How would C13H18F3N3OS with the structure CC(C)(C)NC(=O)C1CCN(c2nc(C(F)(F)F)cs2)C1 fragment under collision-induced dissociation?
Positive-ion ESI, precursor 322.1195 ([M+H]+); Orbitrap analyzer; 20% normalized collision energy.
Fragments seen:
#1 57.070 = 65 (C4H9+)
#2 249.030 = 285 (C9H8F3N2OS+)
#3 266.057 = 999 (C9H11F3N3OS+)
#4 322.119 = 857 (C13H19F3N3OS+)
